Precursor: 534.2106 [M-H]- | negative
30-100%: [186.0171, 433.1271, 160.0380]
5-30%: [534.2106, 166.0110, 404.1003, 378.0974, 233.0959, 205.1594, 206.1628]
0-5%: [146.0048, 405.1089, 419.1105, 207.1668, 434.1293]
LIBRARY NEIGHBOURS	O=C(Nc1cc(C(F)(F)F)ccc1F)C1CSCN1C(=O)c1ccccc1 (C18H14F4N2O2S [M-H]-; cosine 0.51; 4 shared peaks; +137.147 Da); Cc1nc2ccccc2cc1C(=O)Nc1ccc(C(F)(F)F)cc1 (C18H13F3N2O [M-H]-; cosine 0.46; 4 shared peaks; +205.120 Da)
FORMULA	C29H28F3N5O2
SMILES	Cc1ccc(C(=O)Nc2cccc(C(F)(F)F)c2)cc1-c1ccc2nc(NCCN3CCOCC3)ncc2c1
NAME	AMG-47a
INSTRUMENT	Orbitrap ID-X
COLLISION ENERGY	60% (normalized)
